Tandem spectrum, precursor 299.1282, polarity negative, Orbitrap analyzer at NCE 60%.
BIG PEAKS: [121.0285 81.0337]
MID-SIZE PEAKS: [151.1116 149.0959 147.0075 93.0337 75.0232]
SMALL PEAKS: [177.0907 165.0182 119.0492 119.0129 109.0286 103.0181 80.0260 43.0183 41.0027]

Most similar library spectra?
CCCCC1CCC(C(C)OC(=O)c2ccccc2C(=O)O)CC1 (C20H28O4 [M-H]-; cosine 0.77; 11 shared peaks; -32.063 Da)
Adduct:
[M-H]-
So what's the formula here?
C18H20O4
Fragment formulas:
151.1116 C10H15O-, 149.0959 C10H13O-, 147.0075 C8H3O3-, 121.0285 C7H5O2-, 103.0181 C7H3O-, 93.0337 C6H5O-, 81.0337 C5H5O-, 75.0232 C6H3-
Structure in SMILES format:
O=C(O)c1ccccc1C(=O)OC1CC2CC1C1CCCC21
